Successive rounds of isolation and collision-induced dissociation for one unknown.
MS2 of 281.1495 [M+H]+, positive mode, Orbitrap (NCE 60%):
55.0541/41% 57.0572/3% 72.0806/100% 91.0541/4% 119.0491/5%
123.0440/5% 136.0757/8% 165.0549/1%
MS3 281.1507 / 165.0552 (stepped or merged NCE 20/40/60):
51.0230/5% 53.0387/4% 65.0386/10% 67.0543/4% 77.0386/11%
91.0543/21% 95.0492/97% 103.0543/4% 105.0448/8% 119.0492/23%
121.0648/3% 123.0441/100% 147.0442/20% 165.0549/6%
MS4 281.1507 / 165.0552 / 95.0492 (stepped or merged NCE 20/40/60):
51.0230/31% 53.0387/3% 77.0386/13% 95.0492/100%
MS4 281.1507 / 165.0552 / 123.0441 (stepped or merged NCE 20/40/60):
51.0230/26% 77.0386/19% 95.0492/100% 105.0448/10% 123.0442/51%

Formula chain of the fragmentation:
C14H21N2O4+, minus C5H12N2O gives C9H9O3+, minus C3H2O2 gives C6H7O+
C14H21N2O4+, minus C5H12N2O gives C9H9O3+, minus C2H2O gives C7H7O2+
- Molecular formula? C14H20N2O4
- Annotation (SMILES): CC(C)C(N)C(=O)NC(Cc1ccc(O)cc1)C(=O)O
- Identified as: Val-Tyr
